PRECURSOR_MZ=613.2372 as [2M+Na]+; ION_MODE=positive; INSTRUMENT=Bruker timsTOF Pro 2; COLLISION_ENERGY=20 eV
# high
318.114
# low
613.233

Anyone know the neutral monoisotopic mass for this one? 295.1242
What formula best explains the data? C15H21NO3S
What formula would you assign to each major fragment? 318.114 C15H21NNaO3S+
